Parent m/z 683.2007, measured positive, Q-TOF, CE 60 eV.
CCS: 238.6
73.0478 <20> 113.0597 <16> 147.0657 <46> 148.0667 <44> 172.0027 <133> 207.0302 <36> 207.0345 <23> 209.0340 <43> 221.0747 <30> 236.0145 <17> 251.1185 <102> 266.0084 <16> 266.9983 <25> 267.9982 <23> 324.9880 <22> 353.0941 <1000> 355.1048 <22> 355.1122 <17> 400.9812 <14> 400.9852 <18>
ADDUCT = [2M+Na]+
FORMULA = C14H19FN2O4S
FRAGMENTS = 353.0941 C14H19FN2NaO4S+
SMILES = CS(=O)(=O)CCNC(=O)N1CCOC(c2cccc(F)c2)C1
